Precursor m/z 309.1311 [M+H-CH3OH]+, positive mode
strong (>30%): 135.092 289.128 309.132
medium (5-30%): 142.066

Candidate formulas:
C9H16F4N10 (+1.4 ppm), C15H30Cl2N2S (-1.9 ppm), C16H19F3N4O (-3.1 ppm); 55 CHNOPSFCl formulas within 10 ppm
Elemental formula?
C16H19F3N4O
Canonical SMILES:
COC1(c2nccn2C)CCN(c2ccc(C(F)(F)F)cn2)CC1
Which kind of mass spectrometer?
Bruker timsTOF Pro 2
Collision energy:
20 eV
CCS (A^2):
163.1
